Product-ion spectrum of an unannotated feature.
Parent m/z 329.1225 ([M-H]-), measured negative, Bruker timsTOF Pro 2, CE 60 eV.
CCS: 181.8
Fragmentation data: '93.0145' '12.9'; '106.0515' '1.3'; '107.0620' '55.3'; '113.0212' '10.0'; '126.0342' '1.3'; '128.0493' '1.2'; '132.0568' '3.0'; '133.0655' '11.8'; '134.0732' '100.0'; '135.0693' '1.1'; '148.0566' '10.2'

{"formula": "C17H16F2N4O", "smiles": "O=C(Nc1cnc(C2CC2)nc1)N1CCc2c(F)ccc(F)c2C1"}
